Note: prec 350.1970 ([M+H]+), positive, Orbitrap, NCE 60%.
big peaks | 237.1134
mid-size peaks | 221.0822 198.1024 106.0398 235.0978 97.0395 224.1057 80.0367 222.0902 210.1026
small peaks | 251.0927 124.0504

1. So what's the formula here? C20H23N5O
2. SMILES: Cc1ccc(-c2nc3cnccn3c2NCCC(=O)NCC2CC2)cc1
3. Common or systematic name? N-(CYCLOPROPYLMETHYL)-3-{[2-(4-METHYLPHENYL)IMIDAZO[1,2-A]PYRAZIN-3-YL]AMINO}PROPANAMIDE
